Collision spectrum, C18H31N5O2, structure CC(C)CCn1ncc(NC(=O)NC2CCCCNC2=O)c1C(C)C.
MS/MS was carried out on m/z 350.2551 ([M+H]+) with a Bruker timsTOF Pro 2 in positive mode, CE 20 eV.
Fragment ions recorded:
Abundant (>30%)	129.1029 / 222.1610
Less abundant (5-30%)	84.0817 / 196.1817 / 350.2558
Low abundance (<5%)	155.0823
CCS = 197.3
